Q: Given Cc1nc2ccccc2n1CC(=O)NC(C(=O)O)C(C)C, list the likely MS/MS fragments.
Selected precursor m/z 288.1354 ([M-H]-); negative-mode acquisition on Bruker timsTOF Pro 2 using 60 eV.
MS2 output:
| m/z | intensidade |
| --- | --- |
| 131.061 | 100.0 |
| 130.053 | 96.2 |
| 116.071 | 14.5 |
| 143.061 | 7.2 |
| 117.045 | 7.1 |
